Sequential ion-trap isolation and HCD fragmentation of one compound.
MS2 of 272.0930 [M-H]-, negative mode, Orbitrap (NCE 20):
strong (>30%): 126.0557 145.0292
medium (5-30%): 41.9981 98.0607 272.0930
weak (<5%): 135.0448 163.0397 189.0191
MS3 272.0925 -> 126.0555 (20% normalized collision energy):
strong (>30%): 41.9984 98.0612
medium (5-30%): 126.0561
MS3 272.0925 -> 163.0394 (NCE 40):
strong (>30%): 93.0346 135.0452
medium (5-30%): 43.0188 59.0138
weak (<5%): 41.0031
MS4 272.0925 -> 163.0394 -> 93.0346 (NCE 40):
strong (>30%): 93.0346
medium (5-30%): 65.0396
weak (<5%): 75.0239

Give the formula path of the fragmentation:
C15H14NO4- -(C9H6O2)-> C6H8NO2-
FORMULA	C15H15NO4
SMILES	O=C(NCC1(O)CCC1)c1cc(=O)c2ccccc2o1
NAME	N-[(1-hydroxycyclobutyl)methyl]-4-oxo-4H-chromene-2-carboxamide
